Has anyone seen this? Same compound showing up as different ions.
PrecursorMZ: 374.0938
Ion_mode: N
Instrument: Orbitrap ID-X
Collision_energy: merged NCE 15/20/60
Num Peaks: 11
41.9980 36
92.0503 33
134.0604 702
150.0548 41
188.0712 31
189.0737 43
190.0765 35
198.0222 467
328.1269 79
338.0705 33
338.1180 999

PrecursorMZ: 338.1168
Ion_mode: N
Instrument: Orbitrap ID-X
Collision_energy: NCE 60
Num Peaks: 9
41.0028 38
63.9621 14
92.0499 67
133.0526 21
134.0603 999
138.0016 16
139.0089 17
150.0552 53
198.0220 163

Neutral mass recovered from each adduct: 339.1244 from 374.0938 as [M+Cl]-, 339.1241 from 338.1168 as [M-H]-.
formula	C15H21N3O4S
fragments	from the [M+Cl]- precursor, 198.0222 C8H8NO3S-, 134.0604 C8H8NO-, 92.0503 C6H6N-, 41.9980 CNO-
smiles	CC(=O)Nc1ccc(S(=O)(=O)NNC(=O)C2CCCCC2)cc1
